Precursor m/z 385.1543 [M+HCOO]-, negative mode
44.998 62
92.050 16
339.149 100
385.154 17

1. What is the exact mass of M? 340.1569
2. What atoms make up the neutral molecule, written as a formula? C15H24N4O3S
3. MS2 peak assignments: 339.149 C15H23N4O3S-, 92.050 C6H6N-
4. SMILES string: CN(C)S(=O)(=O)N1CCC(CNC(=O)Nc2ccccc2)CC1
5. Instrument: Orbitrap ID-X
6. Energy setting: NCE 15%
